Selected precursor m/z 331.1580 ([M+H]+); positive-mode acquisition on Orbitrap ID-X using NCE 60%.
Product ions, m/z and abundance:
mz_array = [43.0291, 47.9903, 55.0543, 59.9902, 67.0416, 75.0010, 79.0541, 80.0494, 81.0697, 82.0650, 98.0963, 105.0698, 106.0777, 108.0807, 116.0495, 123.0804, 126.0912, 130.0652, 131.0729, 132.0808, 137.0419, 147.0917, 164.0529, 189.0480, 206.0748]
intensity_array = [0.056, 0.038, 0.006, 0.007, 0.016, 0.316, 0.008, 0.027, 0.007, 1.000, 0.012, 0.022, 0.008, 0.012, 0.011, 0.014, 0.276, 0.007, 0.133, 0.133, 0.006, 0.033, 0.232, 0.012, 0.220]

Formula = C17H22N4OS
Groups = amide; secondary amine; benzene ring; pyrrolidine
Smiles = Cc1cc(C)cc(-c2nnc(NC(=O)CCC3CCNC3)s2)c1
